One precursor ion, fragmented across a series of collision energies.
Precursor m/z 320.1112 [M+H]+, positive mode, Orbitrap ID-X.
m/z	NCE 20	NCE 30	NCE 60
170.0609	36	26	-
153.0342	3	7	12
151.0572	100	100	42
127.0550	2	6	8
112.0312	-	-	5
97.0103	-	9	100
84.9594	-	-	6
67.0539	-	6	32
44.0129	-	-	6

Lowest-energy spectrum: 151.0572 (C9H11S+) on top. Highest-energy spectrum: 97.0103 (C5H5S+) on top.
- Fragment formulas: 170.0609 C8H9FNO2+; 153.0342 C8H6FO2+; 151.0572 C9H11S+; 97.0103 C5H5S+; 67.0539 C5H7+
- Formula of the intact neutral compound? C17H18FNO2S
- SMILES: c1(F)cc(C(=O)NC2(c3cccs3)CCCC2)ccc1OC
